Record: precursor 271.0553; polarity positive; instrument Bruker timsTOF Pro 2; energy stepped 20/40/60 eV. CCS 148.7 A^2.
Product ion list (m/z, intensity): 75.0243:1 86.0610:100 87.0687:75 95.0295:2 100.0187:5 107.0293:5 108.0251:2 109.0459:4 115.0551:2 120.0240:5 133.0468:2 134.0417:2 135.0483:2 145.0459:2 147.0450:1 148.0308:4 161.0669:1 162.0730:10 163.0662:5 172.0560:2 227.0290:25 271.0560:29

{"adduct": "[M+H]+", "formula": "C11H11FN2O3S", "smiles": "N1(S(=O)(=O)c2cccc(F)c2C#N)CCOCC1"}
